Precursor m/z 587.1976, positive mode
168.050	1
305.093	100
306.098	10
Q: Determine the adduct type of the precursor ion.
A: [2M+Na]+
Q: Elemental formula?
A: C13H18N2O3S
Q: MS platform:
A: Bruker timsTOF Pro 2
Q: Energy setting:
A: 40 eV
Q: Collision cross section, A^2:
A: 223.9
